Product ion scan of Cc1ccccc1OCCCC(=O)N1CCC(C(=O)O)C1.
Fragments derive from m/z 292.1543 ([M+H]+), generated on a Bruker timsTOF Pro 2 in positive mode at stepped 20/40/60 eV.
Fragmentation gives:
70.0657|0.10 C4H8N+
96.0448|0.02 C5H6NO+
98.0604|0.08 C5H8NO+
116.0710|0.06 C5H10NO2+
124.0397|0.03 C6H6NO2+
142.0505|0.07 C6H8NO3+
184.0975|1.00 C9H14NO3+
292.1543|0.05 C16H22NO4+
Ion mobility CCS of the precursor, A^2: 170.9
